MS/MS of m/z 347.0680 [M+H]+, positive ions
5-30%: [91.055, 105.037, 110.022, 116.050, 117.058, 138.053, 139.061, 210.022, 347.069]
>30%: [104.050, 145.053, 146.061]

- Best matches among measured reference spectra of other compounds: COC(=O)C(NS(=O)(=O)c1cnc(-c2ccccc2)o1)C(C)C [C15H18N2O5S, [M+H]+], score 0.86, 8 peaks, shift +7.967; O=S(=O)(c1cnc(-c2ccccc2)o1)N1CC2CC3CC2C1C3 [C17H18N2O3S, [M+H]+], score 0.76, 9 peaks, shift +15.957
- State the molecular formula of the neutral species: C14H13F3N2O3S
- Assign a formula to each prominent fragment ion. 210.022 C9H8NO3S+; 138.053 C5H7F3N+; 110.022 C3H3F3N+
- Single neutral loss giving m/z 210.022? C5H6F3N
- Structure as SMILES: O=S(=O)(NC1(CC(F)(F)F)CC1)c1cnc(-c2ccccc2)o1
- Instrument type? Bruker timsTOF Pro 2
- Energy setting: 40 eV
- CCS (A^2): 171.8
